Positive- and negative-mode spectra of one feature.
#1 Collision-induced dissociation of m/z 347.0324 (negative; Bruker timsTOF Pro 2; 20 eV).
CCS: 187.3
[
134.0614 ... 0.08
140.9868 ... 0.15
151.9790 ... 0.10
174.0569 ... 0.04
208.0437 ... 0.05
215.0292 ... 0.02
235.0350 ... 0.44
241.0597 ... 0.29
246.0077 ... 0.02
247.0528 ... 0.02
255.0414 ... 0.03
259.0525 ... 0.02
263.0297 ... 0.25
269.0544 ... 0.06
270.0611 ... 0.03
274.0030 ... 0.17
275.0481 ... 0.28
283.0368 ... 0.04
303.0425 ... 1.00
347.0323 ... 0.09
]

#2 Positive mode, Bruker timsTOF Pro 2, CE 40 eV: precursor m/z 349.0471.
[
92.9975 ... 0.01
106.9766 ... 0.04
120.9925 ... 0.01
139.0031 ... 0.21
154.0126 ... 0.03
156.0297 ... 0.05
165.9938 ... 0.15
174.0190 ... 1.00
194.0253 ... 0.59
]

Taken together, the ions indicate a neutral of 348.0397 from 347.0324 as [M-H]-, 348.0398 from 349.0471 as [M+H]+.
FORMULA: C13H11F3N2O4S
FRAGMENTS: from the [M+H]+ precursor, 156.0297 C6H6NO4+, 139.0031 C6H3O4+
SMILES: CCC(NC(=O)c1cc(C(=O)O)co1)c1nc(C(F)(F)F)cs1
